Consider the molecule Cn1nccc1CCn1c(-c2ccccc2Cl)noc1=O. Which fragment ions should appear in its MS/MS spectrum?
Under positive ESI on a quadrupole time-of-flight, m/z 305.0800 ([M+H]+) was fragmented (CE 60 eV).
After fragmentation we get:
68.049  23, 80.050  35 "C5H6N+", 81.046  18 "C4H5N2+", 82.066  13, 83.061  13 "C4H7N2+", 93.046  9, 94.054  15 "C5H6N2+", 95.061  14 "C5H7N2+", 109.077  100 "C6H9N2+", 111.000  5 "C6H4Cl+", 139.007  5, 165.020  5
Ion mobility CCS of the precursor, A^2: 165.8
